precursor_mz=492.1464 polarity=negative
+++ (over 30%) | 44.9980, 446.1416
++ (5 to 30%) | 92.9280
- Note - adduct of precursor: [M+HCOO]-
- Candidate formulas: C23H27Cl2N3O2 (+0.4 ppm), C12H30N7O5PS2 (-1.2 ppm), C14H22F5N7O2S (+1.4 ppm), C27H23F2NOS (+3.0 ppm), C17H21F4N7OS (+3.9 ppm); 103 CHNOPSFCl formulas within 5 ppm
- Based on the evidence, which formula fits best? C23H27Cl2N3O2
- Can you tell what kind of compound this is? Piperazines
- What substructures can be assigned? lactam; tertiary amine; aniline nitrogen; benzene ring; piperazine; aryl chloride
- Elucidated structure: O=C1CCc2ccc(OCCCCN3CCN(c4cccc(Cl)c4Cl)CC3)cc2N1
- Which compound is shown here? Aripiprazole
- MS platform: Orbitrap ID-X
- CE: NCE 15
